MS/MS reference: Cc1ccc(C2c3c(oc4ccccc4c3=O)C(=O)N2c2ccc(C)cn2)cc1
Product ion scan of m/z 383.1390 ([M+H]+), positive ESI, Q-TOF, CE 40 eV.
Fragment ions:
- Abundant: 263.082, 291.077
- Less abundant: 92.051, 171.056, 235.124, 355.145
- Low abundance: 135.056, 247.077, 249.092, 383.141
